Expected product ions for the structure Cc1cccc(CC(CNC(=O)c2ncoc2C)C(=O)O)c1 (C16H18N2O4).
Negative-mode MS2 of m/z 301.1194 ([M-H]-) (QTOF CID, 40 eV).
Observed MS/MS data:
82.030 | 176; 97.040 | 251; 125.036 | 1000; 163.074 | 25; 163.078 | 30.
